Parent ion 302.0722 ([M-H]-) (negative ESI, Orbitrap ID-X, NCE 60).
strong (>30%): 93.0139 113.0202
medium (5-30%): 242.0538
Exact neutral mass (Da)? 303.0795
Top-ranked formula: C13H10F5N3
Write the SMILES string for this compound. Cc1nc(NCc2c(F)cccc2F)cc(C(F)(F)F)n1
